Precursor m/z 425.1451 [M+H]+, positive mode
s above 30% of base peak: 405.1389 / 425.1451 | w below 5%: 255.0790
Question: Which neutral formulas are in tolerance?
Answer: C20H15F3N8 (+1.5 ppm), C13H23F2N8O2PS (+1.9 ppm), C21H26ClFN2O2S (-2.2 ppm), C19H20ClF3N6 (-2.8 ppm), C13H27ClF2N4O5S (+4.6 ppm); 109 CHNOPSFCl formulas within 5 ppm
Question: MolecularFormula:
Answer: C20H15F3N8
Question: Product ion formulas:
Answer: 405.1389 C20H15F2N8+
Question: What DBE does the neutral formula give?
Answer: 16
Question: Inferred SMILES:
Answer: Cn1cc2cc(C(F)(F)c3nnc4ccc(-c5cnn(C6CC6)c5)nn34)c(F)cc2n1
Question: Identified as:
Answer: Bozitinib
Question: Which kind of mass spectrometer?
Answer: Orbitrap ID-X
Question: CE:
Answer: NCE 20
